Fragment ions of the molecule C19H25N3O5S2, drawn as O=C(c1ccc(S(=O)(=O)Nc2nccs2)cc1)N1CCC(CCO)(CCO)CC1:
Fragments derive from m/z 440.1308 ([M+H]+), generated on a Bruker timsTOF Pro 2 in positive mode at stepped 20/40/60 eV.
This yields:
440.133 (100), 203.028 (92), 266.990 (66), 146.969 (39), 175.033 (21), 156.139 (12), 121.029 (12), 268.986 (8), 176.017 (8), 131.061 (7), 205.025 (6), 422.121 (6), 104.026 (5), 148.022 (4), 148.964 (4), 259.157 (4)
Collision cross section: 213.4
